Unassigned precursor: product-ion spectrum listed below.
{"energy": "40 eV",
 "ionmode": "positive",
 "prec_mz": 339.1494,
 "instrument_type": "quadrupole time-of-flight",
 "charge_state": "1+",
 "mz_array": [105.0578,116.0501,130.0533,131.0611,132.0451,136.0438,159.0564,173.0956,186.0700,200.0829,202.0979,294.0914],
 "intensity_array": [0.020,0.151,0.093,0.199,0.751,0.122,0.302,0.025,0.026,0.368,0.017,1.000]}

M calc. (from [M+H]+): 339.1494 - 1.0073 = 338.1421 Da
Mass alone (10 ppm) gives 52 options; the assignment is C15H22N4O3S, error +2.5 ppm, RDBE 7.
My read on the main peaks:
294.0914 C13H16N3O3S+, loss of dimethylamine or ethylamine (C2H7N)
200.0829 C11H10N3O+, loss of C4H13NO2S
159.0564 C9H7N2O+, loss of C6H16N2O2S
131.0611 C8H7N2+, loss of C7H16N2O3S
116.0501 C8H6N+, loss of C7H17N3O3S
Substructure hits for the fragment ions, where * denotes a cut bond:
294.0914 *Cc1ccc(-c2noc(C(C)NS(=O)(=O)CC)n2)cc1
200.0829 *c1nc(-c2ccc(CN(C)C)cc2)no1
159.0564 *Cc1ccc(-c2noc(*)n2)cc1
Correct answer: O=S(=O)(CC)NC(C)c1nc(-c2ccc(CN(C)C)cc2)no1 with formula C15H22N4O3S
Record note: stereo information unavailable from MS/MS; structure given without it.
